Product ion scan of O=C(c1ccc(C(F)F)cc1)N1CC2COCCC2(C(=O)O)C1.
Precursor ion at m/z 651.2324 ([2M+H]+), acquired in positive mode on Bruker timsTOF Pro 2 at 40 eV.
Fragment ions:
126.0910  9
127.0384  3
155.0330  3
326.1195  100
CCS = 250.7
